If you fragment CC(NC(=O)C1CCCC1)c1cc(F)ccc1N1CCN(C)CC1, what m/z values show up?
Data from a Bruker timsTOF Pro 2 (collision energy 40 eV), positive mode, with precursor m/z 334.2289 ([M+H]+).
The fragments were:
70.0657   9 C4H8N+ / 136.0564   14 C8H7FN+ / 149.0639   8 C9H8FN+ / 150.0720   17 C9H9FN+ / 162.0721   11 C10H9FN+ / 163.0797   15 C10H10FN+ / 178.1036   100 C11H13FN+ / 192.1065   10 C11H13FN2+ / 195.1300   14 C11H16FN2+ / 206.1225   45 C12H15FN2+ / 221.1461   53 C13H18FN2+
